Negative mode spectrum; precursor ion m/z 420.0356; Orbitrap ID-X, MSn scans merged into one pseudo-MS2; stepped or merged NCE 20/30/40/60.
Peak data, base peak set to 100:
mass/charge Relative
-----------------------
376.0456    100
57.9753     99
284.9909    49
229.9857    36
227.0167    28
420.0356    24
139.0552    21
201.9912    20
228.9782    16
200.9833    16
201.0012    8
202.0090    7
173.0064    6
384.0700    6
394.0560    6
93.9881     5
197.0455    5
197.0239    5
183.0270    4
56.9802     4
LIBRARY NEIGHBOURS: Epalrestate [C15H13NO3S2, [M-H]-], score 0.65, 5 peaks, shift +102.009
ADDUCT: [M-H]-
NEUTRAL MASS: 421.0442
FORMULA: C22H15NO4S2
FRAGMENTS: 376.0456 C21H14NO2S2-; 284.9909 C14H7NO2S2-; 227.0167 C13H7O2S-; 139.0552 C11H7-; 57.9753 CNS-
NEUTRAL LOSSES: CO2 (carbon dioxide) to 376.0456
SMILES: c1(C=C2SC(=S)N(Cc3ccccc3)C2=O)ccc(-c2ccc(C(=O)O)cc2)o1
NAME: Leukadherin-1
